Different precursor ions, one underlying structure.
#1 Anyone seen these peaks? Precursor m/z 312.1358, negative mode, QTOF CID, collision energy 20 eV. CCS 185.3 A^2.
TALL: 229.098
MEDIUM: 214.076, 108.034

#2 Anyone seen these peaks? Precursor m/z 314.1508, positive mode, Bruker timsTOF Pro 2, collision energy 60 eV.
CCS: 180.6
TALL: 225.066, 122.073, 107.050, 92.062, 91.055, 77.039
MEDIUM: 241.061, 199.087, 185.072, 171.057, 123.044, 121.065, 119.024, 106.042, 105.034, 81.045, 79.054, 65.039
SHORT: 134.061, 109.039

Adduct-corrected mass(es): 313.1431 from 312.1358 as [M-H]-, 313.1435 from 314.1508 as [M+H]+.
Which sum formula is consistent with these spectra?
C17H19N3O3
Note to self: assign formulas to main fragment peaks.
from the [M+H]+ precursor, 225.066 C13H9N2O2+, 122.073 C6H8N3+, 107.050 C7H7O+, 92.062 C7H8+, 91.055 C7H7+
Structure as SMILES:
C=CCNC(=O)Nc1ccc(Oc2ccc(C)cc2OC)nc1
